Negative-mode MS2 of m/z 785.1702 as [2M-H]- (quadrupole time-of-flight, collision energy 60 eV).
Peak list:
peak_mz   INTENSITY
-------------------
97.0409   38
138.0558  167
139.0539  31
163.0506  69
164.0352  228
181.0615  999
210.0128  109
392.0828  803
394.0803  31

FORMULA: C18H17ClFN3O4
FRAGMENTS: 181.0615 C8H9N2O3-, 164.0352 C8H6NO3-, 138.0558 C7H8NO2-
SMILES: Cc1cc(O)cc(=O)n1CC(=O)NC1CC(=O)N(c2ccc(Cl)c(F)c2)C1
